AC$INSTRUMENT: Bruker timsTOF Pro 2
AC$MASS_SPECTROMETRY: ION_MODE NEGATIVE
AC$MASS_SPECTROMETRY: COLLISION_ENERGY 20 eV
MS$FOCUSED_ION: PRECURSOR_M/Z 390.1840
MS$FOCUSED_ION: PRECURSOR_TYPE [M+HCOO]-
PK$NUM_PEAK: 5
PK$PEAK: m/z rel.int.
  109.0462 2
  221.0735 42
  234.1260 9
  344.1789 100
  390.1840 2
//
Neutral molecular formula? C19H24FN3O2
Fragment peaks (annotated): 344.1789 C19H23FN3O2-; 221.0735 C11H10FN2O2-
Structure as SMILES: O=C(Cc1cccc(F)c1)NCCNC(=O)N1CC2CC=CCC2C1
